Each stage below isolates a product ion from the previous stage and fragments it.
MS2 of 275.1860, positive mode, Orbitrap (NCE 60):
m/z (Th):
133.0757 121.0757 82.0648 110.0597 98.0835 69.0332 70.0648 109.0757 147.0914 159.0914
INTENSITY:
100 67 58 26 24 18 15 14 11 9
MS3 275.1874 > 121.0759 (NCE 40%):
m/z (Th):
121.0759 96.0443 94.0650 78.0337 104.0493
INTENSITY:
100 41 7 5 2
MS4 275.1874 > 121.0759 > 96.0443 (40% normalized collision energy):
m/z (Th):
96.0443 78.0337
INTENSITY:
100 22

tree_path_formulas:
C15H23N4O+ -(C8H14N2O)-> C7H9N2+
Adduct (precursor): [M+H]+. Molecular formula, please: C15H22N4O. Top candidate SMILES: CN1CCN(c2ncccc2CNC(=O)C2CC2)CC1.
